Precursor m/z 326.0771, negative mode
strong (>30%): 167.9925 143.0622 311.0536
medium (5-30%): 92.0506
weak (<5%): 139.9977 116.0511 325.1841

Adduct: [M-H]-
Formula: C17H14FN3OS
Fragments: 311.0536 C16H10FN3OS-, 167.9925 C7H3FNOS-, 92.0506 C6H6N-
Smiles: CSc1ccc(NC(=O)c2ccn(-c3ccccc3)n2)cc1F
Instrument: Bruker timsTOF Pro 2
Collision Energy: 40 eV
Ccs: 184.1
